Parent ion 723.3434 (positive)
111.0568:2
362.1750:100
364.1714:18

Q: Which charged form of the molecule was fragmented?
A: [2M+H]+
Q: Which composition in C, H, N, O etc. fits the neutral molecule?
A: C18H24ClN5O
Q: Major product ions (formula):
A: 362.1750 C18H25ClN5O+
Q: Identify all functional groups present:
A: amide, primary amine, benzene ring, aryl chloride
Q: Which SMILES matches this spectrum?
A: NCCn1cc(C(=O)NCC2(c3ccc(Cl)cc3)CCCCC2)nn1
Q: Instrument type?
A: Bruker timsTOF Pro 2
Q: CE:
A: 20 eV
Q: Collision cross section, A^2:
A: 259.8
